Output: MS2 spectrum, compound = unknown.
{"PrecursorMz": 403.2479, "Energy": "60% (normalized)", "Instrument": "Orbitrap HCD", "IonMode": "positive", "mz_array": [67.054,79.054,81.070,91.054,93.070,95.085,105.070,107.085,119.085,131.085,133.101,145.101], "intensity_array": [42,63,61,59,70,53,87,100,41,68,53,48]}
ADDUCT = [M+H]+
NEUTRAL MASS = 402.2406
PRECURSOR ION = C24H35O5+
FORMULA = C24H34O5
CLASS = Steroids and steroid derivatives / Steroid lactones
SMILES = CC12CCC(O)CC1CCC1C2C(O)CC2(C)C(c3ccc(=O)oc3)CCC12O
NAME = Gamabufotalin
